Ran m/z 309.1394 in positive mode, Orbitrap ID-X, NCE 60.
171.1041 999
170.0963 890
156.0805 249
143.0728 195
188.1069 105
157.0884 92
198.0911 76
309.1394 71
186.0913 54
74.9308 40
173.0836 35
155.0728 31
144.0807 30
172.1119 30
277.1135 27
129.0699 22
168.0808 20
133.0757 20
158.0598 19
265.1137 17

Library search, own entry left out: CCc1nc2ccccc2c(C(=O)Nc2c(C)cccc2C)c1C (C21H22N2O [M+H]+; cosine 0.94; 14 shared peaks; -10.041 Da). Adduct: [M+H]+. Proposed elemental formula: C19H17FN2O. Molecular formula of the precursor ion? C19H18FN2O+. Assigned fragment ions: 171.1041 C12H13N+; 170.0963 C12H12N+; 156.0805 C11H10N+. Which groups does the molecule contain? amide; benzene ring; pyridine; aryl fluoride. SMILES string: CCc1nc2ccccc2c(C(=O)Nc2ccc(F)cc2)c1C.
